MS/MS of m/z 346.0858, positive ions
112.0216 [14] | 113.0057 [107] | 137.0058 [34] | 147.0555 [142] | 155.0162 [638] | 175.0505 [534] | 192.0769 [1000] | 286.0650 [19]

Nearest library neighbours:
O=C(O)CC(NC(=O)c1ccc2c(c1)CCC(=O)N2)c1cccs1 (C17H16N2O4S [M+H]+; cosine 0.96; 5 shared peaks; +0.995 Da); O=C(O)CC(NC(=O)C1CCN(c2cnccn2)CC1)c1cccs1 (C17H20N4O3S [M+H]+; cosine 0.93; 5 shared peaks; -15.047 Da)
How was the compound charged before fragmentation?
[M+H]+
Determine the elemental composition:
C16H15N3O4S
Fragmentation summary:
192.0769 C9H10N3O2+, 175.0505 C9H7N2O2+, 155.0162 C7H7O2S+, 147.0555 C8H7N2O+, 137.0058 C7H5OS+
Rings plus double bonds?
11
Assigned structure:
O=C(O)CC(NC(=O)Cn1c(=O)[nH]c2ccccc21)c1cccs1
MS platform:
Orbitrap ID-X
Energy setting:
NCE 15%
